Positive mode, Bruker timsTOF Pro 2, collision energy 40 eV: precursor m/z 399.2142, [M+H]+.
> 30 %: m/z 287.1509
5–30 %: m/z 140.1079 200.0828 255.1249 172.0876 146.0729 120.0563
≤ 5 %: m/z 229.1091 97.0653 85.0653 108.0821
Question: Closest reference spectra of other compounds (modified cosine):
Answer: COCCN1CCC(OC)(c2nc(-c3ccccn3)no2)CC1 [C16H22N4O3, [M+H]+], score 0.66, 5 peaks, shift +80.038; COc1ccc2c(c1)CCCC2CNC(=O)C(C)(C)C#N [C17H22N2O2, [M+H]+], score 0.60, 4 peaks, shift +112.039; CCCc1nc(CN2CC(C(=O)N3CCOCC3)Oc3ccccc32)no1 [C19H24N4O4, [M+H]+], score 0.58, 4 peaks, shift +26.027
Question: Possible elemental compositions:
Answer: C20H26N6O3 (+0.7 ppm), C18H28F2N6S (+1.3 ppm), C19H33ClF2O4 (+8.5 ppm); 79 CHNOPSFCl formulas within 10 ppm
Question: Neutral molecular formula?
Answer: C20H26N6O3
Question: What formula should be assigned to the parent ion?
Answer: C20H27N6O3+
Question: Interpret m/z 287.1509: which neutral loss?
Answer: C5H8N2O
Question: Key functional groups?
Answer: methoxy, tertiary amine, pyridine, piperidine
Question: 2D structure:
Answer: COC1(c2nc(-c3ccccn3)no2)CCN(C(C)c2nc(C(C)C)no2)CC1
Question: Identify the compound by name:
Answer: 2-[5-(4-methoxy-1-{1-[3-(propan-2-yl)-1,2,4-oxadiazol-5-yl]ethyl}piperidin-4-yl)-1,2,4-oxadiazol-3-yl]pyridine
